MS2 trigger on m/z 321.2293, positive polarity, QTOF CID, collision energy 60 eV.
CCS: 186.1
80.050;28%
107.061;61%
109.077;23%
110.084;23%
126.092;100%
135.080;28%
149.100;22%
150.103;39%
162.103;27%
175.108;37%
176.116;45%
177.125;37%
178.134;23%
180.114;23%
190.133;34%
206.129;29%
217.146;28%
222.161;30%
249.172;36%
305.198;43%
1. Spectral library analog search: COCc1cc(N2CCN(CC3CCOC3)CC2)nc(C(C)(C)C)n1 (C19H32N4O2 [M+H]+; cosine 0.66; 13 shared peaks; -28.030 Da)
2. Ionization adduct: [M+H]+
3. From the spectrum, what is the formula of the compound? C17H28N4O2
4. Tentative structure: CC(C)(C)c1nc(COC)cc(N2CCN(C(=O)CC)CC2)n1
5. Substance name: 1-{4-[2-tert-butyl-6-(methoxymethyl)pyrimidin-4-yl]piperazin-1-yl}propan-1-one
